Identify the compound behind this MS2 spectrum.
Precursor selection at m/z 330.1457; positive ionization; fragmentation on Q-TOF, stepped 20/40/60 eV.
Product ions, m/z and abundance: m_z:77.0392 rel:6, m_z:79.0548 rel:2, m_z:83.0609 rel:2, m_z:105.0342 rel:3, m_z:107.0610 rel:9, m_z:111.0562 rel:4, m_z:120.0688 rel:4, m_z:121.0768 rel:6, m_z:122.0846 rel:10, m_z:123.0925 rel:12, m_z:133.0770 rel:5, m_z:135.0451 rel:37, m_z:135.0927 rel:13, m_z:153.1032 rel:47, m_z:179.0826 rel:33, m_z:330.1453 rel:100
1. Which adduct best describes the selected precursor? [M+H]+
2. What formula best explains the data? C17H19N3O4
3. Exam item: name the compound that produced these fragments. (2R,3R)-N-[(1,3-dioxaindan-4-yl)methyl]-2-(1-methyl-1H-imidazol-2-yl)oxolane-3-carboxamide
4. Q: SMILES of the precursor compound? Cn1ccnc1C1OCCC1C(=O)NCc1cccc2c1OCO2
